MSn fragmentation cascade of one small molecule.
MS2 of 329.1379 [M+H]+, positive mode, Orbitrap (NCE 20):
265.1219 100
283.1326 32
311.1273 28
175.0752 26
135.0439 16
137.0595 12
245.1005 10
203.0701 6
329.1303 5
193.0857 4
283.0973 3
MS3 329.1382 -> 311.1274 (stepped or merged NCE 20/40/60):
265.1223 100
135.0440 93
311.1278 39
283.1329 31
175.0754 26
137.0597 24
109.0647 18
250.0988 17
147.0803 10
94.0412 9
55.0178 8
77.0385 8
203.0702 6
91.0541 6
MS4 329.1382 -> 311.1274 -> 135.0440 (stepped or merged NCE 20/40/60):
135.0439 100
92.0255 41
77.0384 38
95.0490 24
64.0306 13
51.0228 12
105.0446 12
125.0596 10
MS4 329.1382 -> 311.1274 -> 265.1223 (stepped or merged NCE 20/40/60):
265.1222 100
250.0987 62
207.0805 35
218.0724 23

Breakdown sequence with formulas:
C19H21O5+ -(H2O)-> C19H19O4+ -(C11H12O2)-> C8H7O2+
C19H21O5+ -(H2O)-> C19H19O4+ -(CH2O2)-> C18H17O2+
- Provide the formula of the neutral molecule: C19H20O5
- Report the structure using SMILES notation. COc1ccc(C(=O)C(CCC(=O)O)c2ccc(OC)cc2)cc1
